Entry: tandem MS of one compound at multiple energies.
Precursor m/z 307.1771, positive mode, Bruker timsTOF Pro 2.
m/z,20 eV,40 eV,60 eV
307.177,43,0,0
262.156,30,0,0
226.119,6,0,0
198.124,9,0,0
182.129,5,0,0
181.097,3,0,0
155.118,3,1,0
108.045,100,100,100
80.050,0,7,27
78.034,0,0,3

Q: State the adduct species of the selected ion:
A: [M+H]+
Q: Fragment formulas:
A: 262.156 C14H20N3O2+; 108.045 C6H6NO+; 80.050 C5H6N+
Q: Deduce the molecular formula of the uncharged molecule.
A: C15H22N4O3
Q: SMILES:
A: Cn1cccc1C(=O)N1CCN(C2(C(N)=O)CCOC2)CC1
